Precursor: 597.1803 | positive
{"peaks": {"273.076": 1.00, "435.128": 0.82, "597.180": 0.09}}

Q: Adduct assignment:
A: [M+H]+
Q: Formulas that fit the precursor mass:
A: C25H34F2O12S (-1.5 ppm), C27H32O15 (-1.8 ppm), C16H37Cl2F3N8O4S2 (+3.7 ppm), C30H30F6N2S2 (-4.1 ppm), C24H33ClN8O4S2 (-4.1 ppm); 434 CHNOPSFCl formulas within 5 ppm
Q: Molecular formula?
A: C27H32O15
Q: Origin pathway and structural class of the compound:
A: Polyketides; Xanthones; Methyl xanthones
Q: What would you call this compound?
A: Isorubrofusarin-6-O-|A-gentiobioside
Q: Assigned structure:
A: COc1cc(OC2OC(COC3OC(CO)C(O)C(O)C3O)C(O)C(O)C2O)c2c(c1)cc(O)c1c(=O)cc(C)oc12
Q: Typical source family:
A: Fabaceae
Q: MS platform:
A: Orbitrap ID-X
Q: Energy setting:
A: NCE 15%
